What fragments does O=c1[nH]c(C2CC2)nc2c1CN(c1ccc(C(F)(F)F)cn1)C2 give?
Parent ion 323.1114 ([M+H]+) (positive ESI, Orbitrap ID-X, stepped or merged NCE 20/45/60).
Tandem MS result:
# MAJOR
133.076 [C8H9N2+], 323.111 [C15H14F3N4O+]
# MODERATE
56.049, 68.049, 123.092 [C7H11N2+], 161.071 [C9H9N2O+], 164.032, 201.064, 211.048, 228.074, 239.043, 245.031, 278.090, 305.101 [C15H12F3N4+]
# MINOR
66.034, 79.054, 106.065, 213.064, 215.031, 256.069
